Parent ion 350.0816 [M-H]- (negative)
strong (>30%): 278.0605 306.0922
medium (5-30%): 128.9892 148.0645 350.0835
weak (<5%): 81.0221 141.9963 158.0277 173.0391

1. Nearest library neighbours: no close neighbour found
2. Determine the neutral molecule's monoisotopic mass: 351.0889
3. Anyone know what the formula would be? C15H17N3O5S
4. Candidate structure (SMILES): CCn1cc(S(=O)(=O)N(C)c2ccc(C(N)=O)cc2)cc1C(=O)O
5. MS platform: Bruker timsTOF Pro 2
6. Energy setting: 20/40/60 eV combined
7. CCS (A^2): 172.1
